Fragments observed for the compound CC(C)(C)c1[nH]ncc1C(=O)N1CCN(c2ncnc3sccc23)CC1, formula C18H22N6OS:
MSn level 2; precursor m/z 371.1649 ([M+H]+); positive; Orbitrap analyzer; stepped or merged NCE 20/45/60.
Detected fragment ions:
No.	m/z (Th)	abundance	label
1	95.0240	0.08	C4H3N2O+
2	133.0761	0.03	C8H9N2+
3	136.0632	0.07	C7H8N2O+
4	151.0326	0.04
5	151.0867	1.00	C8H11N2O+
6	178.0436	0.20	C8H8N3S+
7	220.1448	0.09	C12H18N3O+
8	221.0858	0.42	C10H13N4S+
9	371.1644	0.30	C18H23N6OS+
